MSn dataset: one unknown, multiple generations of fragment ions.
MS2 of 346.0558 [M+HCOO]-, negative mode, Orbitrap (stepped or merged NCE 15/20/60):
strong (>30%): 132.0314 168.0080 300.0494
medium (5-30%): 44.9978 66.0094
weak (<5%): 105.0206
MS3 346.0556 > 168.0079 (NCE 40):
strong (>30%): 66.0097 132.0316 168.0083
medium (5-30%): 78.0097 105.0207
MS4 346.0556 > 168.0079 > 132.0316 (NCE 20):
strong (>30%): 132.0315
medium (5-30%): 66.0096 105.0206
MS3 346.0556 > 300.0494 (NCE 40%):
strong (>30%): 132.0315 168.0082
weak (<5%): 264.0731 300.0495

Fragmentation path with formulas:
C11H13ClN5O6- -(C6H10O6)-> C5H3ClN5- -(ClH)-> C5H2N5-
C11H13ClN5O6- -(CH2O2)-> C10H11ClN5O4-
Question: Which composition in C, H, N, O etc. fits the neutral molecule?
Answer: C10H12ClN5O4
Question: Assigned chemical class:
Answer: Nucleosides, nucleotides, and analogues / Purine nucleosides
Question: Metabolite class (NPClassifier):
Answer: Carbohydrates / Nucleosides / Purine nucleos(t)ides
Question: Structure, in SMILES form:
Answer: Nc1nc(Cl)nc2c1ncn2C1OC(CO)C(O)C1O
Question: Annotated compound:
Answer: 2-Chloroadenosine
Question: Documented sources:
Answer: Ophiocordyceps sinensis
